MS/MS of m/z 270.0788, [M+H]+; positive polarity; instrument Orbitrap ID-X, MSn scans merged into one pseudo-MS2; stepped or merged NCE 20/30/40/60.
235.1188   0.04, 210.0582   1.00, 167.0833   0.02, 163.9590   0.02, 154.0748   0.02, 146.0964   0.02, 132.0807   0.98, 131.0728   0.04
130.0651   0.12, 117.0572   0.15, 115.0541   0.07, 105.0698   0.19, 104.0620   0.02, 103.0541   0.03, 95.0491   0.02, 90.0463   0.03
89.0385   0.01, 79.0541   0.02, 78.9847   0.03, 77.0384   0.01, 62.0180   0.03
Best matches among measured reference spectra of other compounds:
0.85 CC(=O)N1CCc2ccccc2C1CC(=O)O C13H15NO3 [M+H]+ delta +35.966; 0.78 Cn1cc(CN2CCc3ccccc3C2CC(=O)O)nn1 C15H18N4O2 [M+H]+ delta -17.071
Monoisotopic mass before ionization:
269.0722
Formulas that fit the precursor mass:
C13H8FN5O (+0.9 ppm), C10H17F2NOS2 (-1.6 ppm), C12H15NO4S (-2.4 ppm), C13H16FNS2 (+2.6 ppm); 8 CHNOPSFCl formulas within 5 ppm
Which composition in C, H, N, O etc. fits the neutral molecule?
C12H15NO4S
What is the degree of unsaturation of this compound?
6
What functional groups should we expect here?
carboxylic acid, sulfonamide, benzene ring
Connectivity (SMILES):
C1Cc2ccccc2C(CC(=O)O)N1S(C)(=O)=O
